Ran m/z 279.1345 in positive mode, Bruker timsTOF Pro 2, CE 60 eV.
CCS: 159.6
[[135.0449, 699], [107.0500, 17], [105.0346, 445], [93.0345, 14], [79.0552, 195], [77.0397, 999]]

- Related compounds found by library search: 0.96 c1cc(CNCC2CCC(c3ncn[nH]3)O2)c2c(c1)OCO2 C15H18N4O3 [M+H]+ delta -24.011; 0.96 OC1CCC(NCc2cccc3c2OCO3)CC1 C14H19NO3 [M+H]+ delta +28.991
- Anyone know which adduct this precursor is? [M+H]+
- Possible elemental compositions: C14H18N2O4 (+2.0 ppm), C11H19FN2O5 (-2.1 ppm), C13H23ClO4 (-4.5 ppm), C12H15FN6O (-6.9 ppm), C14H21ClF2O (+8.4 ppm); 19 CHNOPSFCl formulas within 10 ppm
- Neutral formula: C14H18N2O4
- Molecular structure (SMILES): CC1OCCN(Cc2cccc3c2OCO3)C1C(N)=O
